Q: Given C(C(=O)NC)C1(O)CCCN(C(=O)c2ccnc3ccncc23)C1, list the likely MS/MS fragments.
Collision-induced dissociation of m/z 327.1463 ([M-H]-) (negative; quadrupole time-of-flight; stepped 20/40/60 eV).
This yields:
- BIG PEAKS: 254.095 [C14H12N3O2-], 129.046 [C8H5N2-]
- MID-SIZE PEAKS: 211.038, 226.097 [C13H12N3O-], 236.081 [C14H10N3O-]
- SMALL PEAKS: 327.145 [C17H19N4O3-], 227.081 [C13H11N2O2-]
Ion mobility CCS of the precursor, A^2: 184.6
